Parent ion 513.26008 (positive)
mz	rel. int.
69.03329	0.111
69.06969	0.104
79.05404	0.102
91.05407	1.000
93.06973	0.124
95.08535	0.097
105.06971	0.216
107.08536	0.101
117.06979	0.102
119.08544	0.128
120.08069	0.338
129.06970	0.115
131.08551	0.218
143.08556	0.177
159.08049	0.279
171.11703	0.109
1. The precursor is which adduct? [M+NH4]+
2. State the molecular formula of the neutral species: C28H33NO7
3. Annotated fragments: 171.11703 C13H15+; 143.08556 C11H11+; 120.08069 C8H10N+; 119.08544 C9H11+; 105.06971 C8H9+; 93.06973 C7H9+; 91.05407 C7H7+; 69.03329 C4H5O+
4. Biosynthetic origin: Alkaloids > Pseudoalkaloids > Cytochalasan alkaloids
5. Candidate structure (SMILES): CC1CC=CC2C3OC3(C)C(C)C3C(Cc4ccccc4)NC(=O)C23OC(=O)OC=CC(C)(O)C1=O
6. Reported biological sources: Mariannaea elegans, Aspergillus flavipes, Aspergillus clavatus, Rosellinia necatrix, among others
7. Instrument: Orbitrap ID-X
8. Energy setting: NCE 60
